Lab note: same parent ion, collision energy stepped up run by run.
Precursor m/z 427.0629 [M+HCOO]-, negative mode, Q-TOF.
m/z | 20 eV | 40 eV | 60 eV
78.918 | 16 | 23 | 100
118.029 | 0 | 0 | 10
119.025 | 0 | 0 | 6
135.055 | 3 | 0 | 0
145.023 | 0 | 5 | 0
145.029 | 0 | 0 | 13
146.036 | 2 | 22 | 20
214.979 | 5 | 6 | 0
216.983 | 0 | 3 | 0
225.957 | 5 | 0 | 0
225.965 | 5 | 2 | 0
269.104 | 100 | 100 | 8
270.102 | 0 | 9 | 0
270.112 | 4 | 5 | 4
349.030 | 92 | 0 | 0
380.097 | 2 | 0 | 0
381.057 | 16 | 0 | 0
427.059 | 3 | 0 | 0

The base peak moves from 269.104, C14H13N4O2-, at the lowest energy to 78.918, Br-, at the highest.
For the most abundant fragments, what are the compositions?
381.057 C15H18BrN4O3-, 349.030 C14H14BrN4O2-, 269.104 C14H13N4O2-, 146.036 C7H4N3O-, 78.918 Br-
Formula:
C15H19BrN4O3
Compound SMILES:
CCc1noc(C)c1CNC(=O)NCc1cc(Br)cnc1OC
